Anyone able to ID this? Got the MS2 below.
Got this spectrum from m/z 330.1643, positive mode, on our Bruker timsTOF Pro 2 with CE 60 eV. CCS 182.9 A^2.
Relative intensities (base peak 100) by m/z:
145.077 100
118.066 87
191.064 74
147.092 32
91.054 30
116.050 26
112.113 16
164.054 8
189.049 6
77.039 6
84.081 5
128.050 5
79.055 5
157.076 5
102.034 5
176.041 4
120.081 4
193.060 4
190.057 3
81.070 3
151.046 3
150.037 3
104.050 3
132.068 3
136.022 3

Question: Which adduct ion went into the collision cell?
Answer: [M+H]+
Question: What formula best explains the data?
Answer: C18H23N3OS
Question: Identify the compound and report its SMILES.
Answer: CCN(C(=O)CSc1nc(C)c(C)c(C)c1C#N)C1=CCCC1
